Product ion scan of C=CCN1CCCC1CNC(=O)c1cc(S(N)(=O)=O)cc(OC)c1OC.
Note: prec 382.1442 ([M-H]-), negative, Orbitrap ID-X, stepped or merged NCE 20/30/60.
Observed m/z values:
**>30%** 107.037 186.023 382.143
**5-30%** 79.981 122.061 156.012 171.000 216.033
**<5%** 61.970 63.962 108.021 288.135 303.159
